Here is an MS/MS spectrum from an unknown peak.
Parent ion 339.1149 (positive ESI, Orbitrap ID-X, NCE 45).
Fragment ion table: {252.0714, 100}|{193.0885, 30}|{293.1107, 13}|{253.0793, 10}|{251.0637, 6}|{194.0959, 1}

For [M+H]+ the neutral molecule weighs 339.1149 - 1.0073 = 338.1076.
41 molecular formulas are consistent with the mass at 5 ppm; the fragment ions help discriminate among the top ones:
C9H16F2N8O2S -2.6 ppm, 100%
C19H18N2O2S -3.8 ppm, 100%
C9H13F3N8O3 +4.0 ppm, 92%
C15H14N8S +4.2 ppm, 92%
Candidate C19H18N2O2S preferred (-3.8 ppm, RDBE 12); candidates such as C9H16F2N8O2S achieve the same coverage only with more heteroatom kinds.
Annotated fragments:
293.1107 C18H17N2S+, loss of formic acid (or H2O + CO) (CH2O2)
253.0793 C15H13N2S+, loss of C4H6O2
252.0714 C15H12N2S+, loss of C4H7O2
251.0637 C15H11N2S+, loss of C4H8O2
Which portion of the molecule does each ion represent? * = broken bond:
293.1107 *C(CC)Sc1nc(-c2ccccc2)c(-c2ccccc2)[nH]1
253.0793 *Sc1nc(-c2ccccc2)c(-c2ccccc2)[nH]1
252.0714 *Sc1nc(-c2ccccc2)c(-c2ccccc2)[nH]1
251.0637 *Sc1nc(-c2ccccc2)c(-c2ccccc2)[nH]1
Confirmed: CCC(Sc1nc(-c2ccccc2)c(-c2ccccc2)[nH]1)C(=O)O (C19H18N2O2S).
